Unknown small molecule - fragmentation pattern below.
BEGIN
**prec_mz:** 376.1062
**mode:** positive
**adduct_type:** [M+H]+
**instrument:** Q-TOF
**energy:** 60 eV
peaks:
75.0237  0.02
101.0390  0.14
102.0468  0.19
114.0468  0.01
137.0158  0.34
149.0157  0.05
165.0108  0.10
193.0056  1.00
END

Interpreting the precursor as [M+H]+ gives M = 376.1062 - 1.0073, i.e. 375.0989 Da.
A 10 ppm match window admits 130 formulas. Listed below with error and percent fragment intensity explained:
C13H15F2N5O6 -0.3 ppm, 100%
C15H21NO8S +0.4 ppm, 100%
C18H18ClN3O4 +0.9 ppm, 100%
C18H18ClN3O4 and C13H15F2N5O6 tie on the fragments. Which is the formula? C18H18ClN3O4 (+0.9 ppm, RDBE 11).
Explaining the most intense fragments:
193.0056 C10H6ClO2+, loss of C8H13N3O2
165.0108 C9H6ClO+, loss of C9H13N3O3
137.0158 C8H6Cl+, loss of C10H13N3O4
102.0468 C8H6+, loss of C10H13ClN3O4
101.0390 C8H5+, loss of C10H14ClN3O4
Bond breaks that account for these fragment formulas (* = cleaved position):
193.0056 *C(=O)c1oc2c(Cl)cccc2c1C
165.0108 *c1oc2c(Cl)cccc2c1C
The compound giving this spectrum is 2-[(2R,4R)-1-(7-chloro-3-methyl-1-benzofuran-2-carbonyl)-4-methoxypyrrolidin-2-yl]-5-methyl-1,3,4-oxadiazole, C18H18ClN3O4, SMILES COC1CC(c2nnc(C)o2)N(C(=O)c2oc3c(Cl)cccc3c2C)C1.
